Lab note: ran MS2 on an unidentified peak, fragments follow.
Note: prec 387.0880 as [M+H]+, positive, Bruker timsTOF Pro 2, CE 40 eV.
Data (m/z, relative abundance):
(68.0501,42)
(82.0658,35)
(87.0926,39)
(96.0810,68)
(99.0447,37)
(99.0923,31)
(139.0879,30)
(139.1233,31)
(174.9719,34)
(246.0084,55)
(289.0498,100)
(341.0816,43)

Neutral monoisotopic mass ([M+H]+): 387.0880 - 1.0073 = 386.0807 Da
Elemental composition C17H20Cl2N2O4 (+1.8 ppm, RDBE 8), picked from 188 formulas within 10 ppm.
Subformula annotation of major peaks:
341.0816 C16H19Cl2N2O2+, loss of formic acid (or H2O + CO) (CH2O2)
289.0498 C12H15Cl2N2O2+, loss of C5H6O2
246.0084 C10H10Cl2NO2+, loss of C7H11NO2
96.0810 C6H10N+, loss of C11H11Cl2NO4
68.0501 C4H6N+, loss of C13H15Cl2NO4
Formula C17H20Cl2N2O4 - structure C1CN(C(=O)COc2ccc(Cl)cc2Cl)CCN1C(C(=O)O)C1CC1.
